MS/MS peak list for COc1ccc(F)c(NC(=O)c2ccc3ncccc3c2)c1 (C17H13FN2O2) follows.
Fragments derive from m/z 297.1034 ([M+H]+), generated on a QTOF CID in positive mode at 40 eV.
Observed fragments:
m/z = 128.050,129.058,155.061,156.045,214.067,225.082,226.090,234.080,253.078,254.085,281.073,297.104
intensity = 20,80,9,100,8,12,12,22,35,82,8,27
assignment = C9H6N+,C9H7N+,-,C10H6NO+,-,-,-,-,C15H10FN2O+,C15H11FN2O+,C16H10FN2O2+,C17H14FN2O2+
